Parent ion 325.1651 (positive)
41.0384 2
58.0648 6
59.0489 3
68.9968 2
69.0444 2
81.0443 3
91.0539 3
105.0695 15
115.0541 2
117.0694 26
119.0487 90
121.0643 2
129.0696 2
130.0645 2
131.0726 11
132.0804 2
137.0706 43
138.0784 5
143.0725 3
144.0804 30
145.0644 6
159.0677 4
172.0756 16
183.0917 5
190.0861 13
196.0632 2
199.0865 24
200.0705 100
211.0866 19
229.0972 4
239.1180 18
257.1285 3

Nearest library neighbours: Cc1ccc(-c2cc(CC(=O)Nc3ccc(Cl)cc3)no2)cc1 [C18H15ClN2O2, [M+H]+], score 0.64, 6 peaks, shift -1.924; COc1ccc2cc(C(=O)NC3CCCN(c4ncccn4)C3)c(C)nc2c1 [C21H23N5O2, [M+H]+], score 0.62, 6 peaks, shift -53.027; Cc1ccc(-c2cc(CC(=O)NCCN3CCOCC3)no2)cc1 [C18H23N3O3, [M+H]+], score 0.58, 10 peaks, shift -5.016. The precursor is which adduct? [M+H]+. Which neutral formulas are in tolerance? C18H28OS2 (-1.0 ppm), C14H25FO7 (-1.9 ppm), C18H20N4O2 (-2.5 ppm), C11H20N10S (-4.6 ppm); 18 CHNOPSFCl formulas within 5 ppm. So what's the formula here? C18H20N4O2. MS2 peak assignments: 239.1180 C15H15N2O+; 211.0866 C13H11N2O+; 200.0705 C12H10NO2+; 199.0865 C12H11N2O+; 172.0756 C11H10NO+; 144.0804 C10H10N+; 137.0706 C7H9N2O+; 131.0726 C9H9N+. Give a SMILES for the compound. Cc1ccc(-c2cc(CC(=O)NCCCn3ccnc3)no2)cc1. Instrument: Orbitrap ID-X. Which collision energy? 60% (normalized).
